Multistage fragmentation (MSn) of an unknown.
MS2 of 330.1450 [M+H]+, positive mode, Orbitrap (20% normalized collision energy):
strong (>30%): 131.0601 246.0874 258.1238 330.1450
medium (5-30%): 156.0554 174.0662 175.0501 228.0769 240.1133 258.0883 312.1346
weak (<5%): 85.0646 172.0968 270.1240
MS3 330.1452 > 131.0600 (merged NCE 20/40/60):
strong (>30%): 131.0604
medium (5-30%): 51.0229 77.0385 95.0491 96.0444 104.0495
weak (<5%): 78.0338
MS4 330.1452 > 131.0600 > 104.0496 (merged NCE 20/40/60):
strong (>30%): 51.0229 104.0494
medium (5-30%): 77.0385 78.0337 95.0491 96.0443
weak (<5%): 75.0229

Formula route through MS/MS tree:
C17H20N3O4+ -(C9H13NO4)-> C8H7N2+ -(CHN)-> C7H6N+
{"formula": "C17H19N3O4", "smiles": "c1ccc2ccnc(C(=O)N(CCC(=O)O)C3CCOCC3)c2n1"}
